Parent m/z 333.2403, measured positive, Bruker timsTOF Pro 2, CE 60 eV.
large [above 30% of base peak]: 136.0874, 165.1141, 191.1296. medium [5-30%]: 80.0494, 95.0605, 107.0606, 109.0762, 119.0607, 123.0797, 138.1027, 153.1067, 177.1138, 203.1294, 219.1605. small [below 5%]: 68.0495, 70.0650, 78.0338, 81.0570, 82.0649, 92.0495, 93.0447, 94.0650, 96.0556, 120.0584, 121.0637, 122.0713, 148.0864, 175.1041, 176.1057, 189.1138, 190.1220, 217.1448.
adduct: [M+H]+
precursor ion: C17H29N6O+
fragments: 191.1296 C10H15N4+, 165.1141 C8H13N4+, 136.0874 C7H10N3+, 109.0762 C6H9N2+, 107.0606 C6H7N2+
formula: C17H28N6O
groups: aniline nitrogen, urea, piperidine, pyrimidine
smiles: CCN1CCN(C2CCN(c3nc(C)cc(N(C)C)n3)CC2)C1=O
